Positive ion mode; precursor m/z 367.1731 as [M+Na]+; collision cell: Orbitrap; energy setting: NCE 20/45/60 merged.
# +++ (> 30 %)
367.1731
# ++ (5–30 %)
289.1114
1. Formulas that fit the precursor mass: C14H29FO8 (-2.2 ppm), C18H27ClF2N2 (+2.3 ppm), C18H24N4O3 (-2.8 ppm); 22 CHNOPSFCl formulas within 5 ppm
2. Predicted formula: C18H24N4O3
